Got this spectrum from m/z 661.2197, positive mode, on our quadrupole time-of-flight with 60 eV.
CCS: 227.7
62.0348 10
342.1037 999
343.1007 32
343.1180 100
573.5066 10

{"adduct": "[2M+Na]+", "formula": "C13H16F3N3O3", "precursor_ion": "C26H32F6N6NaO6+", "smiles": "COC(=O)C(C)(C)CNC(=O)Nc1ccc(C(F)(F)F)nc1"}
